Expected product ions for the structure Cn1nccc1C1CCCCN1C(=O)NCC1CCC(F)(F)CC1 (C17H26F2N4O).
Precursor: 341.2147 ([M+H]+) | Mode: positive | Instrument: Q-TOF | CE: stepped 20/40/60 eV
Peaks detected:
341.215;100[C17H27F2N4O+] 84.081;69[C5H10N+] 83.060;40[C4H7N2+] 192.113;12[C10H14N3O+] 321.208;6[C17H26FN4O+] 259.162;4[C13H21F2N2O+] 149.108;3[C9H13N2+] 110.060;3[C6H8NO+] 239.156;3[C13H20FN2O+] 95.061;3[C5H7N2+] 166.134;2[C9H16N3+]
CCS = 182.1
